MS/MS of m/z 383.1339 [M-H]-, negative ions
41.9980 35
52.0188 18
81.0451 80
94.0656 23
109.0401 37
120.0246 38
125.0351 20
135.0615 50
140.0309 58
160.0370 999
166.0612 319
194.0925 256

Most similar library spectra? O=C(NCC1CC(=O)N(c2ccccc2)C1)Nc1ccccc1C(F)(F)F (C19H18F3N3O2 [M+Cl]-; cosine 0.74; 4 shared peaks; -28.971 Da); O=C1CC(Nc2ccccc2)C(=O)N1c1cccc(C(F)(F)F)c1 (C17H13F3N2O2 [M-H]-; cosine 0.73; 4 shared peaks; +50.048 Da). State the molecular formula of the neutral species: C17H19F3N4O3. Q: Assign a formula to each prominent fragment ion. 109.0401 C5H5N2O-, 41.9980 CNO-. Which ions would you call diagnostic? 41.9980 = cyanate. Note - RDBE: 9. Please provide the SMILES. CN1C(=O)NC2(CCN(CC(=O)Nc3ccccc3C(F)(F)F)CC2)C1=O. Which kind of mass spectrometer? Orbitrap ID-X. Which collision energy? 60% (normalized).
